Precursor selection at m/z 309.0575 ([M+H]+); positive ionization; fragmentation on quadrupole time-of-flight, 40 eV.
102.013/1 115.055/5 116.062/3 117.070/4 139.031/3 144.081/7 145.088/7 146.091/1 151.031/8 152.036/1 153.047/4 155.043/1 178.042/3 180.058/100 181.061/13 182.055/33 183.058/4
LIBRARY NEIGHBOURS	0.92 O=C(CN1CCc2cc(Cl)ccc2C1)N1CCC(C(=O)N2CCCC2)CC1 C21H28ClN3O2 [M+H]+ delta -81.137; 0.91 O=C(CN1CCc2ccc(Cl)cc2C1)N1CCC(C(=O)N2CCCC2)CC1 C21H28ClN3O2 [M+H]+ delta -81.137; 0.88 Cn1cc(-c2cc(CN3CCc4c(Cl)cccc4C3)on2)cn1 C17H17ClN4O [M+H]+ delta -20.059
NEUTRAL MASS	308.0499
FORMULA	C13H13ClN4OS
PRECURSOR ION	C13H14ClN4OS+
FRAGMENTS	180.058 C10H11ClN+, 153.047 C9H10Cl+, 151.031 C9H8Cl+, 145.088 C10H11N+, 144.081 C10H10N+, 117.070 C9H9+, 116.062 C9H8+, 115.055 C9H7+
SMILES	O=C(CN1CCc2ccc(Cl)cc2C1)Nc1nncs1
